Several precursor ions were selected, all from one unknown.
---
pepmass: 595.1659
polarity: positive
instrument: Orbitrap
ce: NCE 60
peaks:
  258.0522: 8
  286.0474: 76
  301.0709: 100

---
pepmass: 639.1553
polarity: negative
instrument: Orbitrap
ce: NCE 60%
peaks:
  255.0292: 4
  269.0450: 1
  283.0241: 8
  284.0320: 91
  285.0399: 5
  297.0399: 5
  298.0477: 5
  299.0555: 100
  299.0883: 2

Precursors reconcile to 594.1586 from 595.1659 as [M+H]+; 594.1571 from 639.1553 as [M+HCOO]-.
- Which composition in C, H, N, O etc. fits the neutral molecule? C27H30O15
- Fragment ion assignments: from the [M+H]+ precursor, 301.0709 C16H13O6+; 286.0474 C15H10O6+; 258.0522 C14H10O5+
- Record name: 3'-Methoxyapiin
- Write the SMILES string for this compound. COc1cc(-c2cc(=O)c3c(O)cc(OC4OC(CO)C(O)C(O)C4OC4OCC(O)(CO)C4O)cc3o2)ccc1O
